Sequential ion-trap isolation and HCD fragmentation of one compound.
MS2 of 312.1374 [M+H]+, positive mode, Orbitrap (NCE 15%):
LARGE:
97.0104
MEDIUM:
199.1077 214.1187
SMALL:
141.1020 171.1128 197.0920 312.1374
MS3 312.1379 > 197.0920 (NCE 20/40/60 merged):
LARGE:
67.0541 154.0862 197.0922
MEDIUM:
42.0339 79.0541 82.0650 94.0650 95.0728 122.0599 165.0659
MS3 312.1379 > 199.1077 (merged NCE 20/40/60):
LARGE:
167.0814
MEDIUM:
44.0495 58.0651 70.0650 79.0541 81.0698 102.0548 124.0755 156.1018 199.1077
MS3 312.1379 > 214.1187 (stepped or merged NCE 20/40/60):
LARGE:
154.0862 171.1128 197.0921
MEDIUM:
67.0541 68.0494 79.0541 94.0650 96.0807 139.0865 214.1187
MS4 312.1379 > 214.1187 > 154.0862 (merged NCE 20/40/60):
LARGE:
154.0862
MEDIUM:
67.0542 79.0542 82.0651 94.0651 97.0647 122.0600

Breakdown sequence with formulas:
C14H22N3O3S+ -(C5H9NS)-> C9H13N2O3+
C14H22N3O3S+ -(C5H7NS)-> C9H15N2O3+
C14H22N3O3S+ -(C5H6S)-> C9H16N3O3+ -(CH4N2O)-> C8H12NO2+
Assigned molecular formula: C14H21N3O3S. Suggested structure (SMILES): COC(=O)N1CCC(CNC(=O)NCc2cccs2)CC1.
